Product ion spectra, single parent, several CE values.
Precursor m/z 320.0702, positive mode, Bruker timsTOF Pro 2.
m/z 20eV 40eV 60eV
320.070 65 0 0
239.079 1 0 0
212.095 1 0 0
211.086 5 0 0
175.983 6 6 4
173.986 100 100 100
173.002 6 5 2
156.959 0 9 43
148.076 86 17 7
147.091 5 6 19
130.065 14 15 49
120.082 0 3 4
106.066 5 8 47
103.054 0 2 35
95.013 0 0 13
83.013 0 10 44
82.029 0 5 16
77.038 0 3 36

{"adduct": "[M+H]+", "fragments": "147.091 C9H11N2+, 103.054 C8H7+, 82.029 C4H4NO+, 77.038 C6H5+", "formula": "C14H13N3O4S", "smiles": "NS(=O)(=O)c1cc(-c2nc(CCc3ccccc3)no2)co1"}
